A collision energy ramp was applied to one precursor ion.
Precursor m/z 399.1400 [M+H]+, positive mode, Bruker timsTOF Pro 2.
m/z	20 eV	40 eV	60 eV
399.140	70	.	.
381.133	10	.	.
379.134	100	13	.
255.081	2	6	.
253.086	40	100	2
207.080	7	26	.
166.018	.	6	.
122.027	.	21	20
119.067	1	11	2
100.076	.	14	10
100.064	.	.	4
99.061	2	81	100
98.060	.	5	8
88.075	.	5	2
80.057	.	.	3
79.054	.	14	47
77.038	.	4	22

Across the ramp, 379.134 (C15H24FN2O6S+) is the base peak at the low end and 99.061 (C6H8F+) at the high end.
FRAGMENTS	381.133 C15H23F2N2O5S+, 379.134 C15H24FN2O6S+, 207.080 C7H15N2O3S+, 122.027 C3H8NO2S+, 119.067 C6H9F2+, 100.076 C5H10NO+, 99.061 C6H8F+, 79.054 C6H7+
FORMULA	C15H24F2N2O6S
SMILES	CS(=O)(=O)N(CC(=O)O)CC1CN(C(=O)C2CCC(F)(F)CC2)CCO1
